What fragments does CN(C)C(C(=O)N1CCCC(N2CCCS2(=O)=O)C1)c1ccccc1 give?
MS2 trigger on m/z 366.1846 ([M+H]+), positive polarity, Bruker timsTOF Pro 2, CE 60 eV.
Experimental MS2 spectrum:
**Major (over 30%)** 134.097 [C9H12N+]
**Moderate (5 to 30%)** 118.066 [C8H8N+] / 91.055 [C7H7+]
**Minor (up to 5%)** 201.139 [C13H17N2+]
CCS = 180.6
